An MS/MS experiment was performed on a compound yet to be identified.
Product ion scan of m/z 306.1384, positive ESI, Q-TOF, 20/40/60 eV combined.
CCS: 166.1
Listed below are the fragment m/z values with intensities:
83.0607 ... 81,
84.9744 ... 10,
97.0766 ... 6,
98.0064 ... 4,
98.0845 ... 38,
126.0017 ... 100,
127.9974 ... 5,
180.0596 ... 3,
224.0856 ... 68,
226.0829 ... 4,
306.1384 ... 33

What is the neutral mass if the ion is [M+H]+? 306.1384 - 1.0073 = 305.1311 Da.
27 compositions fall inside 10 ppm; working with C14H19N5OS (+0.3 ppm; RDBE 8).
Major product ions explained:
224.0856 C10H14N3OS+, loss of C4H6N2
126.0017 C5H4NOS+, loss of C9H16N4
98.0845 C5H10N2+, loss of C9H10N3OS
98.0064 C4H4NS+, loss of C10H16N4O
97.0766 C5H9N2+, loss of C9H11N3OS
83.0607 C4H7N2+, loss of C10H13N3OS
Possible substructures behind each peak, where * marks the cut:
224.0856 *C1CN(C(=O)c2csnc2C)CCN1C
126.0017 *C(=O)c1csnc1C
98.0845 *C1CN(*)CCN1C
98.0064 *c1csnc1C
Taken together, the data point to 1-methyl-4-(3-methyl-1,2-thiazole-4-carbonyl)-2-(1-methyl-1H-imidazol-2-yl)piperazine (C14H19N5OS; Cc1nscc1C(=O)N1CCN(C)C(c2nccn2C)C1).
